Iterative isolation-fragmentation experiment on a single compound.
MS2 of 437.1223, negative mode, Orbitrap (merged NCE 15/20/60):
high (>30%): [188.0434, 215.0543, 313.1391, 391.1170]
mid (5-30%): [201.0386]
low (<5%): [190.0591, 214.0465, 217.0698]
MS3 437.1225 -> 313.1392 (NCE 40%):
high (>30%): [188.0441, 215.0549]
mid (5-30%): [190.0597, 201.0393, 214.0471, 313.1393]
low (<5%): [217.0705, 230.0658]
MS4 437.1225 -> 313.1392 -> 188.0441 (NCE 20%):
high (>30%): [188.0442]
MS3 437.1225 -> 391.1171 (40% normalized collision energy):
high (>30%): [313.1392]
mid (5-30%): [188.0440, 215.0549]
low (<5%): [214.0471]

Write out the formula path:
C15H20F3N6O4S- -(C2H4O4S)-> C13H16F3N6-
C15H20F3N6O4S- -(CH2O2)-> C14H18F3N6O2S-
Question: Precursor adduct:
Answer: [M+HCOO]-
Question: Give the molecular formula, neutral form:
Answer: C14H19F3N6O2S
Question: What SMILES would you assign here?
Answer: S(C)(=O)(=O)N1CCCC1CNc1nn2c(C(F)(F)F)nnc2c(C)c1C
